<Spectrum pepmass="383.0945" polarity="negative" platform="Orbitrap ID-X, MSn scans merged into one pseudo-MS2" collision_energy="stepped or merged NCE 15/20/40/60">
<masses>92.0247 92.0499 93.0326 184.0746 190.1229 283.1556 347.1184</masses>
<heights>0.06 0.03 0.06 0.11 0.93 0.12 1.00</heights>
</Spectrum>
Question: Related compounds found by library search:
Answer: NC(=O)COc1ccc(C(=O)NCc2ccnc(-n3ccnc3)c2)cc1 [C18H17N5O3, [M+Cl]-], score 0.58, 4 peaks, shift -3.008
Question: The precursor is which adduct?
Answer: [M+Cl]-
Question: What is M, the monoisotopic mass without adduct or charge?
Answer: 348.1256
Question: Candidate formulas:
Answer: C19H16F4N2 (+0.4 ppm), C16H20N4O3S (-1.5 ppm), C11H20F4N4O2S (+2.3 ppm), C16H17F5N2O (-2.9 ppm); 43 CHNOPSFCl formulas within 5 ppm
Question: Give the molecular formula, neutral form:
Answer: C16H20N4O3S
Question: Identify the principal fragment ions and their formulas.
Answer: 347.1184 C16H19N4O3S-; 190.1229 C12H16NO-; 93.0326 C4H3N3-
Question: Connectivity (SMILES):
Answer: n1cccnc1NS(=O)(=O)c1ccc(NC(=O)C(C)(C)CC)cc1
